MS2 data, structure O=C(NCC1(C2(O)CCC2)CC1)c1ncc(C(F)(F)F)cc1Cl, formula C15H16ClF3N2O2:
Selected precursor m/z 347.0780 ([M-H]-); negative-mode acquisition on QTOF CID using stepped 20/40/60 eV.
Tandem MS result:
Small (0-5%): 93.035; 95.050 [C6H7O-]; 124.077 [C7H10NO-]
Medium (5-30%): 137.061 [C8H9O2-]; 138.056 [C7H8NO2-]
Large (30-100%): 179.983 [C6H2ClF3N-]; 347.078 [C15H15ClF3N2O2-]; 166.087 [C9H12NO2-]
CCS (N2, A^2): 178.0
